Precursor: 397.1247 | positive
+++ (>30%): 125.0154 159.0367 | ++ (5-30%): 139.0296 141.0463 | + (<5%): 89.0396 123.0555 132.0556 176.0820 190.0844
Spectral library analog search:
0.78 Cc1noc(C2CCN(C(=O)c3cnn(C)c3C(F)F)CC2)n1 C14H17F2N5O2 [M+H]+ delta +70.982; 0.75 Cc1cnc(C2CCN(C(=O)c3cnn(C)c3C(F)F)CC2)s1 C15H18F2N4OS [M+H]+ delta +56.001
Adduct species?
[M+H]+
Formula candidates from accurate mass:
C20H23Cl2FN2O (+0.7 ppm), C16H24ClF2N2O3P (-1.7 ppm), C18H19ClF2N4O2 (+2.4 ppm), C24H16F4O (+9.3 ppm); 177 CHNOPSFCl formulas within 10 ppm
Neutral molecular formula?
C18H19ClF2N4O2
Exercise: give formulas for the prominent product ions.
159.0367 C6H5F2N2O+; 125.0154 C7H6Cl+
Which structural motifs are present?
amide, benzene ring, piperazine, pyrazole, aryl chloride
Assigned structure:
Cn1cc(C(=O)N2CCN(C(=O)Cc3ccc(Cl)cc3)CC2)c(C(F)F)n1
Compound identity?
2-(4-chlorophenyl)-1-{4-[3-(difluoromethyl)-1-methyl-1H-pyrazole-4-carbonyl]piperazin-1-yl}ethan-1-one
Instrument:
Bruker timsTOF Pro 2
Which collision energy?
60 eV
CCS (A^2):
186.7
